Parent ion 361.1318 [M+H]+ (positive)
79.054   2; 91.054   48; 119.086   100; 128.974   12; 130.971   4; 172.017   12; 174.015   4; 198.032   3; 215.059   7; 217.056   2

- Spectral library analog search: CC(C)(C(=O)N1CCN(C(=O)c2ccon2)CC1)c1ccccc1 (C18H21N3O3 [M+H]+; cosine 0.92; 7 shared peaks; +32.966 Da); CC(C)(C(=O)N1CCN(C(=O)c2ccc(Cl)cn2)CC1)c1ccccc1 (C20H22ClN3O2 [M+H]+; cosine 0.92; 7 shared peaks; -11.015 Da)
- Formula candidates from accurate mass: C19H21ClN2O3 (+1.3 ppm), C14H26F2O4S2 (+1.3 ppm), C9H19ClF2N8O3 (+2.4 ppm), C13H21F4N2O3P (+5.4 ppm), C10H22F2N6O2S2 (+8.8 ppm); 99 CHNOPSFCl formulas within 10 ppm
- Write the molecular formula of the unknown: C19H21ClN2O3
- Identify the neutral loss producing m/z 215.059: C10H10O
- Give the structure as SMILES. CC(C)(C(=O)N1CCN(C(=O)c2ccc(Cl)o2)CC1)c1ccccc1
- Instrument: Bruker timsTOF Pro 2
- Which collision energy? 40 eV
- Collision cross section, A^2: 184.6
